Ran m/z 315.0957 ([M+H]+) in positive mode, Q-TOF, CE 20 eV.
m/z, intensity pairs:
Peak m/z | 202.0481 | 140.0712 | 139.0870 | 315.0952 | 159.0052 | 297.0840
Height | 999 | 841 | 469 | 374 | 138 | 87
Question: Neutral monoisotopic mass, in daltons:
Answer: 314.0878
Question: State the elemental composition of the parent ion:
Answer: C14H14F3N2O3+
Question: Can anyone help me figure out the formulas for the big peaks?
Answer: 297.0840 C14H12F3N2O2+; 202.0481 C9H7F3NO+; 159.0052 C7H2F3O+; 139.0870 C7H11N2O+
Question: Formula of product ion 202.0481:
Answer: C9H7F3NO+
Question: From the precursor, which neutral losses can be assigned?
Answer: H2O (water) to 297.0840
Question: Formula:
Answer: C14H13F3N2O3
Question: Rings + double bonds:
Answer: 8
Question: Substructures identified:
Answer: amide, imide, benzene ring, aryl fluoride
Question: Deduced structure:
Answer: O=C(NCCN1C(=O)CCCC1=O)c1cc(F)c(F)c(F)c1
Question: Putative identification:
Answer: N-[2-(2,6-dioxopiperidin-1-yl)ethyl]-3,4,5-trifluorobenzamide
